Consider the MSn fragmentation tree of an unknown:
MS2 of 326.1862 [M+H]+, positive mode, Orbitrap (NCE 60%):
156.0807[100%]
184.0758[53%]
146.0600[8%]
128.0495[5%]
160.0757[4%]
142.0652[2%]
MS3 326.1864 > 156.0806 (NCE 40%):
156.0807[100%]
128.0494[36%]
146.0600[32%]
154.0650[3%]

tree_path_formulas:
C19H24N3O2+ -(C8H14N2O2)-> C11H10N+
What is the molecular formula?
C19H23N3O2
State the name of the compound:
N-methyl-1-[3-(quinolin-2-yl)propanoyl]piperidine-4-carboxamide
Structure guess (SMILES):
CNC(=O)C1CCN(C(=O)CCc2ccc3ccccc3n2)CC1
